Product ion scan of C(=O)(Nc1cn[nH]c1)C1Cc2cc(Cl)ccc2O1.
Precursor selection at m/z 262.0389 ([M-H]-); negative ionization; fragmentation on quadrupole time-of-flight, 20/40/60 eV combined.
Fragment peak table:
strong (>30%): 82.041 [C3H4N3-] 150.995 [C8H4ClO-] 153.012 [C8H6ClO-] 178.990 [C9H4ClO2-] 262.040 [C12H9ClN3O2-]
medium (5-30%): 117.034 [C8H5O-]
weak (<5%): 134.036 [C6H4N3O-]
